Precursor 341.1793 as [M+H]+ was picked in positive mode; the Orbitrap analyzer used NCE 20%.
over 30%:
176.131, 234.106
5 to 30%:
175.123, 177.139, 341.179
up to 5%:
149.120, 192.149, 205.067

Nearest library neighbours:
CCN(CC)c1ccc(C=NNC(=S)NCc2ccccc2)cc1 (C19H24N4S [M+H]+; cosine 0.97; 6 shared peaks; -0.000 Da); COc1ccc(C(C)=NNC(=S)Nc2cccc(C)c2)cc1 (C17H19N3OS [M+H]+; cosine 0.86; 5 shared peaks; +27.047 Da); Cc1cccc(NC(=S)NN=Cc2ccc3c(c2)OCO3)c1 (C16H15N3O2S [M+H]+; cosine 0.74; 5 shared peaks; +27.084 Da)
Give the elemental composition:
C19H24N4S
Determine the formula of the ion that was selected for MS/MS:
C19H25N4S+
Anyone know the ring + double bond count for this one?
10
Anyone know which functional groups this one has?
aniline nitrogen; benzene ring
Proposed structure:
CCN(CC)c1ccc(C=NNC(=S)Nc2cccc(C)c2)cc1
